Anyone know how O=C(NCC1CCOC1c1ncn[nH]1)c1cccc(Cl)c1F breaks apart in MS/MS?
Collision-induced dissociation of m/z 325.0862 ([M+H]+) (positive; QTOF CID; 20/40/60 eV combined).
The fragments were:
78.0343 8
82.0404 7
83.0495 11
95.0613 10
96.0203 5
108.9847 5
110.0720 6
120.0567 4
122.0723 68
124.0878 10
128.9912 31
134.0719 16
140.0828 65
152.0827 44
156.9861 100
186.0127 3
307.0768 4
325.0868 76
CCS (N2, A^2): 172.0
